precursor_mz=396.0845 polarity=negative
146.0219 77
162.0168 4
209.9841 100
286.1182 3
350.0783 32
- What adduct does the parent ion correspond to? [M+HCOO]-
- Elemental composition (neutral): C13H16F3N3O3S
- Fragment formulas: 350.0783 C13H15F3N3O3S-, 209.9841 C6H3F3NO2S-
- Suggested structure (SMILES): CCCC1C(=O)NCCN1S(=O)(=O)c1ccc(C(F)(F)F)nc1
- Name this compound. 3-propyl-4-{[6-(trifluoromethyl)pyridin-3-yl]sulfonyl}piperazin-2-one
- Instrument: Bruker timsTOF Pro 2
- CE: stepped 20/40/60 eV
- Collision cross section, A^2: 179.1
